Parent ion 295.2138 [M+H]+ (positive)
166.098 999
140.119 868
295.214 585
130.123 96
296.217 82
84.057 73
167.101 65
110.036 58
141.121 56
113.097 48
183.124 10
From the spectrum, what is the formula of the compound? C15H26N4O2
Precursor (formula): C15H27N4O2+
Any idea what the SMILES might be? CCCCn1nccc1NC(=O)NC(C)C1CCOCC1
Which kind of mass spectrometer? Bruker timsTOF Pro 2
CE: 20 eV
